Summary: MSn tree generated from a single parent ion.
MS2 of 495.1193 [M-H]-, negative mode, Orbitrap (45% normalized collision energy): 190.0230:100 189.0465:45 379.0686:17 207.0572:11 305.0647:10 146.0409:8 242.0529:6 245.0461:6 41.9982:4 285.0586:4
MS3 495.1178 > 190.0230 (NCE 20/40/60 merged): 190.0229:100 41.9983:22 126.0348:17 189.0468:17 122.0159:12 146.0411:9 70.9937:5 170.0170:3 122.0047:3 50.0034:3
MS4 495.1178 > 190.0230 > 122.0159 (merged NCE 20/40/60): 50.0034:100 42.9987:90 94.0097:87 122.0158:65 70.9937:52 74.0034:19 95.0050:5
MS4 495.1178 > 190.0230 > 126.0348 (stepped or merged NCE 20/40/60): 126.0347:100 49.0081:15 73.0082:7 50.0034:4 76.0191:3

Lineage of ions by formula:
C24H15F4N6O2- -(C18H12FN3O)-> C6H3F3N3O-
1. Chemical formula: C24H16F4N6O2
2. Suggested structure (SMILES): c1(Cn2nc(C(F)(F)F)c(NC(=O)c3cc(C(N)=O)nc4cc(F)ccc34)c2C)ccc(C#N)cc1
